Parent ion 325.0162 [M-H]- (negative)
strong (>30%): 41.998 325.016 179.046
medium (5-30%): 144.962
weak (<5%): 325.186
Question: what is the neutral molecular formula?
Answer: C14H12Cl2N2O3
Question: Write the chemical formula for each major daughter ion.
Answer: 179.046 C8H7N2O3-; 144.962 C6H3Cl2-; 41.998 CNO-
Question: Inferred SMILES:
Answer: C(=O)(NCCNC(=O)c1ccc(Cl)cc1Cl)c1ccco1
Question: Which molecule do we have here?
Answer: N-(2-{[(2,4-dichlorophenyl)carbonyl]amino}ethyl)furan-2-carboxamide
Question: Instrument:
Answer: Orbitrap ID-X
Question: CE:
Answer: 20% (normalized)
